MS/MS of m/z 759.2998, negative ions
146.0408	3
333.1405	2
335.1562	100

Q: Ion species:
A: [2M-H]-
Q: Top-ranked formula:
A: C22H21FN2O3
Q: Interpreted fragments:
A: 335.1562 C21H20FN2O-
Q: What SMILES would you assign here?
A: [nH]1cc(CC(=O)N2CCC(C(=O)O)(c3ccccc3)CC2)c2cc(F)ccc12
Q: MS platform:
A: Bruker timsTOF Pro 2
Q: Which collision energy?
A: 60 eV
Q: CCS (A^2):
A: 269.2
